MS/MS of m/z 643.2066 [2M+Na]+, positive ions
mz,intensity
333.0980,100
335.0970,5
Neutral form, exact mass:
310.1084
Formula:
C15H19ClN2O3
Instrument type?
Bruker timsTOF Pro 2
Energy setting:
20 eV
Collision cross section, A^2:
241.3
